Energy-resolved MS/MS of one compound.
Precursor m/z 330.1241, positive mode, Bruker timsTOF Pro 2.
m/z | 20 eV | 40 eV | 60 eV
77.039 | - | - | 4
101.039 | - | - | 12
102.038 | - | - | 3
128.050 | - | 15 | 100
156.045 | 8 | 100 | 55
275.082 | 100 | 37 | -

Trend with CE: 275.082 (C17H11N2O2+) dominant early, 128.050 (C9H6N+) dominant late.
Q: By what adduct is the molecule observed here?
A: [M+H]+
Q: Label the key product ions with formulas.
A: 275.082 C17H11N2O2+, 156.045 C10H6NO+, 128.050 C9H6N+
Q: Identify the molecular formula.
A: C20H15N3O2
Q: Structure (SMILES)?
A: C#CCNC(=O)c1ccccc1NC(=O)c1cccc2cccnc12
